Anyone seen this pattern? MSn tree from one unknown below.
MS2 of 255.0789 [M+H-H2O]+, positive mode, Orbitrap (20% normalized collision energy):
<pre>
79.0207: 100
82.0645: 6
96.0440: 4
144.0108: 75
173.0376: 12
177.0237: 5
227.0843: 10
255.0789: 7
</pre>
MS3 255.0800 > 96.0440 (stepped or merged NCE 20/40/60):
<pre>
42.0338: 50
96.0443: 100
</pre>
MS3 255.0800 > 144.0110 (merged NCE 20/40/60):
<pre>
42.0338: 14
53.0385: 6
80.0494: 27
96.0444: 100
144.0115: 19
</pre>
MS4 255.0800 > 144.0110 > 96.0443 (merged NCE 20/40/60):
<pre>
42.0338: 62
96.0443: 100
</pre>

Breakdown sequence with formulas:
C11H15N2O3S+ -(C6H9NO2S)-> C5H6NO+
C11H15N2O3S+ -(C6H9NO)-> C5H6NO2S+ -(OS)-> C5H6NO+
Which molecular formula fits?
C11H16N2O4S
Give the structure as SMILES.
Cn1ccc(S(=O)(=O)N2CCC(C(=O)O)CC2)c1
